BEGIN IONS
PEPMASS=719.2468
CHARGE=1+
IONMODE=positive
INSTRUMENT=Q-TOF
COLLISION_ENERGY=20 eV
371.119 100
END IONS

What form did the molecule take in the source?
[2M+Na]+
If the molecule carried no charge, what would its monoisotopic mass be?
348.1285
Top-ranked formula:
C18H18F2N2O3
